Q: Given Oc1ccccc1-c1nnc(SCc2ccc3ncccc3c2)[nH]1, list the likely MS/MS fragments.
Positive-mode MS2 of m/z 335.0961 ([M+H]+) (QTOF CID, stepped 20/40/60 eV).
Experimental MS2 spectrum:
mz 115.0542 intensity 12, mz 130.0653 intensity 6, mz 141.0576 intensity 10, mz 142.0656 intensity 100, mz 162.0671 intensity 8, mz 174.0379 intensity 27, mz 335.0966 intensity 27.
